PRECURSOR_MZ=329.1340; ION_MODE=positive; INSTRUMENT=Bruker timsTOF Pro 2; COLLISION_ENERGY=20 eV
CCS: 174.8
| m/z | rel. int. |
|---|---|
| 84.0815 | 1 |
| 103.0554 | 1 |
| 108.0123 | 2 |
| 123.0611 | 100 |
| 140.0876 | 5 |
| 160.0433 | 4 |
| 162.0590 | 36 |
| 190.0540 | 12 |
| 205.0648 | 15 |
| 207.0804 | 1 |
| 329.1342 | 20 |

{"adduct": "[M+H]+", "candidate_formulas": "C15H21FN2O3S (+3.1 ppm), C12H20ClF3N4O (-3.2 ppm), C15H24ClF3S (+8.5 ppm); 60 CHNOPSFCl formulas within 10 ppm", "formula": "C15H21FN2O3S", "smiles": "Cc1ccc(CNC(=O)C2CCN(S(C)(=O)=O)CC2)cc1F"}
